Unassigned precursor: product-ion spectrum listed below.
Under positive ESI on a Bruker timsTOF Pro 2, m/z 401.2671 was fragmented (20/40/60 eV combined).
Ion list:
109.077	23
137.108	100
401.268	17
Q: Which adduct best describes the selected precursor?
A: [M+H]+
Q: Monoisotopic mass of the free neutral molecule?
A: 400.2587
Q: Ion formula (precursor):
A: C21H33N6O2+
Q: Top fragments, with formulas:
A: 137.108 C8H13N2+; 109.077 C6H9N2+
Q: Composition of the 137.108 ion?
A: C8H13N2+
Q: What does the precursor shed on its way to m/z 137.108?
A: C13H20N4O2
Q: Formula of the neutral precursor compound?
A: C21H32N6O2
Q: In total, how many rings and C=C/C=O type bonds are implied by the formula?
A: 9
Q: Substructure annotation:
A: tertiary amine; piperidine; morpholine; pyrazole
Q: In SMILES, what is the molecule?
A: CCn1nc(C)c(CN2CCCC(n3ncc(N4CCOCC4)cc3=O)C2)c1C
